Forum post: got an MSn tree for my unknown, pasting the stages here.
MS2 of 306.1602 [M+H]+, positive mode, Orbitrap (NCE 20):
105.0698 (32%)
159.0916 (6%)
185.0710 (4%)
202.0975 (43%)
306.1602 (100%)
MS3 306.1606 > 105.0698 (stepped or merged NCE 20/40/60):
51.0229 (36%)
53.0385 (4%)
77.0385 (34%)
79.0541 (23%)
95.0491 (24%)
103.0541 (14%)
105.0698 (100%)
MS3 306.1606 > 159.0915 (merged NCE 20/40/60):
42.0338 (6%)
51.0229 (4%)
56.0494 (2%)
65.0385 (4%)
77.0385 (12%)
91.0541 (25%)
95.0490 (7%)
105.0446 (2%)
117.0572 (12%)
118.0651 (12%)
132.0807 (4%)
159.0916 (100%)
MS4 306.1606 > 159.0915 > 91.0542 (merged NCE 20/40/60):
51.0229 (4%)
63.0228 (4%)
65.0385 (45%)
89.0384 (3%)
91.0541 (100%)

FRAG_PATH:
C19H20N3O+ -(C11H11N3O)-> C8H9+
C19H20N3O+ -(C9H9NO)-> C10H11N2+ -(C3H4N2)-> C7H7+
Neutral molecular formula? C19H19N3O. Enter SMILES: Cc1cc(C(=O)NC(C)c2ccccc2)n(-c2ccccc2)n1.
